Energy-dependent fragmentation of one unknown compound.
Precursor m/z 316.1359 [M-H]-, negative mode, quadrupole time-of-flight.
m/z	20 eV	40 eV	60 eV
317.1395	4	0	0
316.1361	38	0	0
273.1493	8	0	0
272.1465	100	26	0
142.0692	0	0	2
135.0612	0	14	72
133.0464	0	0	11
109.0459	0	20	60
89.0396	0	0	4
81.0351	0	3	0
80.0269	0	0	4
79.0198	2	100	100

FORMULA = C18H20FNO3
SMILES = O=C(O)c1ccoc1CN1CCC(Cc2cccc(F)c2)CC1
